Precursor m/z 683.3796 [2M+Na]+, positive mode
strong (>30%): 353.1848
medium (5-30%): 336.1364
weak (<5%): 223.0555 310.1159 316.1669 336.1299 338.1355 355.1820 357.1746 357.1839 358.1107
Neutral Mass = 330.1943
Formula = C19H26N2O3
Precursor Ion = C38H52N4NaO6+
Fragments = 353.1848 C19H26N2NaO3+
Smiles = COc1ccc(C2(C(=O)N3CCN(C(C)=O)CC3)CCCC2)cc1
Instrument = Bruker timsTOF Pro 2
Collision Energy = 20/40/60 eV combined
Ccs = 256.5
